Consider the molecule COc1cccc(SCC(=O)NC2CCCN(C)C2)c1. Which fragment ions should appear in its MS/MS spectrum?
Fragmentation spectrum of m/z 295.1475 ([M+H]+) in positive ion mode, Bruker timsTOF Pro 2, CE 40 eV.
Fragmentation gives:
70.065 20
82.065 3
96.081 7
97.088 5
98.097 100
125.083 3
138.013 4
